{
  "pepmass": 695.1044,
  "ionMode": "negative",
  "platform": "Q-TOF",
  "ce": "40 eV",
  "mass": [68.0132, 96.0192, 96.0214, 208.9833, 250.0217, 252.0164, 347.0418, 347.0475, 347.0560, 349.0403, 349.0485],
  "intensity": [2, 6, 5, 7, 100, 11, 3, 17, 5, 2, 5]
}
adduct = [2M-H]-
neutral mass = 348.0560
formula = C14H13ClN6OS
precursor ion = C28H25Cl2N12O2S2-
fragments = 250.0217 C11H9ClN3S-; 96.0192 C3H2N3O-
groups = thioether, benzene ring, aryl chloride
smiles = C=CCn1c(SCc2nc(=O)[nH][nH]2)nnc1-c1cccc(Cl)c1
